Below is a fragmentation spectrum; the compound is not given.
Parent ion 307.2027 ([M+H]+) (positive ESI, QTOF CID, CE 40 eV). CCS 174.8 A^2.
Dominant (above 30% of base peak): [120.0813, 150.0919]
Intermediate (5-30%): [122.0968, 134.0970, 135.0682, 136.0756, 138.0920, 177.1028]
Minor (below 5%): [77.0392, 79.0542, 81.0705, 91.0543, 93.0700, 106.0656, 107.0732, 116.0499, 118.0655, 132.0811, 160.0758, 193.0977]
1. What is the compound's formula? C17H26N2O3
2. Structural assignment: COc1nc(C)cc(C)c1CNC(=O)CC1(O)CCCCC1
